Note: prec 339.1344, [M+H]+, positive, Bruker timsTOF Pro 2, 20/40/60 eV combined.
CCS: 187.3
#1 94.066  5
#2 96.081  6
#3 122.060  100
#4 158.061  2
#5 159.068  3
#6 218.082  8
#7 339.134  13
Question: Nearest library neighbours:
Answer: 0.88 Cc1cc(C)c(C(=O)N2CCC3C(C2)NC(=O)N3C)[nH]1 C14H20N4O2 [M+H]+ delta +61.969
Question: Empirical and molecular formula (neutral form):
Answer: C19H18N2O4
Question: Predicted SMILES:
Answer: N(C(=O)c1cc(C)[nH]c1C)c1ccc(OCC(=O)O)c2ccccc12
